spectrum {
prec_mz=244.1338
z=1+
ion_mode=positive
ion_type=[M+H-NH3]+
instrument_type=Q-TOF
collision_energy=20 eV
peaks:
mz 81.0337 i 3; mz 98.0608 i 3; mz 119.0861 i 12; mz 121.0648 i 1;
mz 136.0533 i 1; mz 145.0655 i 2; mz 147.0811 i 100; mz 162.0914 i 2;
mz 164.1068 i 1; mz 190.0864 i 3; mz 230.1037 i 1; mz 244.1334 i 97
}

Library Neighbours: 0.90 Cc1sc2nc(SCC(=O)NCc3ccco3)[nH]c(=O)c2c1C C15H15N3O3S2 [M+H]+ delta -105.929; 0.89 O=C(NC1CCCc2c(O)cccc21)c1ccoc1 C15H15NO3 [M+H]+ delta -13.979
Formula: C15H20N2O2
Fragments: 190.0864 C11H12NO2+, 147.0811 C10H11O+, 119.0861 C9H11+, 98.0608 C5H8NO+, 81.0337 C5H5O+
Groups: amide; primary amine; benzene ring
Name: (1r,3r)-3-amino-N-(5-methyl-3,4-dihydro-2H-1-benzopyran-3-yl)cyclobutane-1-carboxamide
Smiles: Cc1cccc2c1CC(NC(=O)C1CC(N)C1)CO2
